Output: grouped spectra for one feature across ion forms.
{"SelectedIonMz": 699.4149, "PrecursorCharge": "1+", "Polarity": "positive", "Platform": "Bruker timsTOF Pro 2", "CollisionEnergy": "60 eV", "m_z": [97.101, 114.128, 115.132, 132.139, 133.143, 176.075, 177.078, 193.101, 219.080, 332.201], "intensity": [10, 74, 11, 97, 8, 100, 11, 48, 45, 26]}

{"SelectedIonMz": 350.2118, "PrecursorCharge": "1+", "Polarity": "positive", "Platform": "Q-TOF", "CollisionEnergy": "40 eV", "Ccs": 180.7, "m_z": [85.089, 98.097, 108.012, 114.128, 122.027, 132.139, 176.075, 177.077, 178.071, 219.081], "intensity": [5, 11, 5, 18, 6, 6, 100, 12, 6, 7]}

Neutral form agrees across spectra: 349.2038 from 699.4149 as [2M+H]+; 349.2045 from 350.2118 as [M+H]+.
Formula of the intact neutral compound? C15H31N3O4S. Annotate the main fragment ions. from the [M+H]+ precursor, 219.081 C8H15N2O3S+, 176.075 C7H14NO2S+, 132.139 C7H18NO+, 114.128 C7H16N+, 98.097 C6H12N+. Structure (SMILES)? CCC(CC)C(O)CNC(=O)NCC1CCN(S(C)(=O)=O)CC1.
